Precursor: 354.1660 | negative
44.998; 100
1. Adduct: [M+HCOO]-
2. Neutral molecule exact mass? 309.1689
3. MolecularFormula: C15H23N3O4
4. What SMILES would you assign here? COCCNC(=O)NCC1CCN(C(=O)c2ccoc2)CC1
5. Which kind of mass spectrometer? Orbitrap ID-X
6. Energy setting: stepped or merged NCE 15/20/60
